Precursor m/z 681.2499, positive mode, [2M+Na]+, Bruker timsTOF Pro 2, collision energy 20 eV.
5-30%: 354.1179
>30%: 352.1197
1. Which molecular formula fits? C15H23NO5S
2. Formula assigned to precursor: C30H46N2NaO10S2+
